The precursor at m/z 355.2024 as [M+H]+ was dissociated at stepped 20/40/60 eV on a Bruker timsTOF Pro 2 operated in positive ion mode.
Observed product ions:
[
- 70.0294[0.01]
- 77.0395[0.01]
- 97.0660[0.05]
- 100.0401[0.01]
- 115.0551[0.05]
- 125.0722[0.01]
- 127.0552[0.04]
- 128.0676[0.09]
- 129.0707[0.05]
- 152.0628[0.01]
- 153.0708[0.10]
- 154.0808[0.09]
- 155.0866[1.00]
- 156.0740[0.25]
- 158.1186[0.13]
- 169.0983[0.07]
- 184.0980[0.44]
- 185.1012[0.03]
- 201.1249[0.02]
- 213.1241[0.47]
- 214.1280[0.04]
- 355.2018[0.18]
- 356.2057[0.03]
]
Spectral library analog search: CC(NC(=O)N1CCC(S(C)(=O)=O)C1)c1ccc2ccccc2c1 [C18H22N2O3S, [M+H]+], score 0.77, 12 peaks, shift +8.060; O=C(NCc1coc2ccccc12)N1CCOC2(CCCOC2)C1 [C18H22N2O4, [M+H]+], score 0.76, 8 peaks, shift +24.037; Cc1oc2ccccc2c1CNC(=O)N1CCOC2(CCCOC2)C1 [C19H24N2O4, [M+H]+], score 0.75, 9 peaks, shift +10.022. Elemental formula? C21H26N2O3. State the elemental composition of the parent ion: C21H27N2O3+. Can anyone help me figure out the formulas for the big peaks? 213.1241 C10H17N2O3+, 184.0980 C9H14NO3+, 169.0983 C8H13N2O2+, 158.1186 C8H16NO2+, 155.0866 C12H11+, 153.0708 C12H9+, 129.0707 C10H9+, 97.0660 C6H9O+. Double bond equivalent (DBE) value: 10. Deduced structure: Cc1ccc(CNC(=O)N2CCOC3(CCOCC3)C2)c2ccccc12. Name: N-[(4-methylnaphthalen-1-yl)methyl]-1,9-dioxa-4-azaspiro[5.5]undecane-4-carboxamide.
